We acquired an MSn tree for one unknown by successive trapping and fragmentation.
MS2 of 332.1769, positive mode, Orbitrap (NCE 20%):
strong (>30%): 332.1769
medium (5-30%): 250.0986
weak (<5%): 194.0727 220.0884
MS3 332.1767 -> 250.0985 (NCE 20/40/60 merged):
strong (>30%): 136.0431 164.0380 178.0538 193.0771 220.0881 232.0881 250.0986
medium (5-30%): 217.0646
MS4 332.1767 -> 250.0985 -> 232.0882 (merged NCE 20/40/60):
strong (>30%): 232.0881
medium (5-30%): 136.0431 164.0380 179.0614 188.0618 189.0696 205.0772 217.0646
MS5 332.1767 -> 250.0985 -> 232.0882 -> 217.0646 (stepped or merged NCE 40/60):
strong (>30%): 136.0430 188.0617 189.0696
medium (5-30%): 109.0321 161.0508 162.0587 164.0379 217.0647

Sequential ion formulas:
C18H23FN3O2+ -(C6H10)-> C12H13FN3O2+ -(H2O)-> C12H11FN3O+ -(CH3)-> C11H8FN3O+
What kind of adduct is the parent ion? [M+H]+. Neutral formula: C18H22FN3O2. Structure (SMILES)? COc1ccc2c(NC3CCOC4(CCCC4)C3)ncnc2c1F.
